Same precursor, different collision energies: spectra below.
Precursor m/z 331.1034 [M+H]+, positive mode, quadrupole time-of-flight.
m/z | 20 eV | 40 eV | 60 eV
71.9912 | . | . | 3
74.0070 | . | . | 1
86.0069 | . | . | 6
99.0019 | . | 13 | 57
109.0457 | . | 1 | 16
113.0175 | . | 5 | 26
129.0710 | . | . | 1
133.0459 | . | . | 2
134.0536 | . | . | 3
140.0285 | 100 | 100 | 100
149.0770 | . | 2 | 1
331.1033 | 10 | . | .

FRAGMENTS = 109.0457 C7H6F+
FORMULA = C16H15FN4OS
SMILES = Cc1nsc(NC(=O)NC2CC(c3ccc(F)cc3)C2)c1C#N
